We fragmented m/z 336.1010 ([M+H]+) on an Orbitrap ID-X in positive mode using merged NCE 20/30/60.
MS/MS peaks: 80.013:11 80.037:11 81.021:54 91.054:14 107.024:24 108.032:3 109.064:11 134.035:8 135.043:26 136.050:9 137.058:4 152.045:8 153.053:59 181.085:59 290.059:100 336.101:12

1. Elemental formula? C15H17N3O4S
2. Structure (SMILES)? S(=O)(=O)(c1cccc(C)c1)N1CCn2ncc(C(=O)OCC)c21
